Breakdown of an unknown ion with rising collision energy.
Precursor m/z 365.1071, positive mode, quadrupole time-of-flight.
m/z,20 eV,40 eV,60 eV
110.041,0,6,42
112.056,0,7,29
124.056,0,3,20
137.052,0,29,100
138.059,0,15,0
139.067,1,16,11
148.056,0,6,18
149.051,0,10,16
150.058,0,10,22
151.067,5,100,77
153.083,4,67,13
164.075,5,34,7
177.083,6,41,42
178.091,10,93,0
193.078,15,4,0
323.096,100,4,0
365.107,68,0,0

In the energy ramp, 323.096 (C16H17ClFN2O2+) starts as the base peak and 137.052 (C7H6FN2+) ends as it.
What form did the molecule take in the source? [M+H]+. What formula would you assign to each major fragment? 323.096 C16H17ClFN2O2+, 178.091 C10H11FN2+, 177.083 C10H10FN2+, 164.075 C9H9FN2+, 151.067 C8H8FN2+, 150.058 C8H7FN2+, 149.051 C8H6FN2+, 148.056 C9H7FN+. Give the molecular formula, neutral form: C18H18ClFN2O3. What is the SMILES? C1(=O)CCN(CC(O)COc2ccccc2Cl)c2ccc(F)cc2N1.
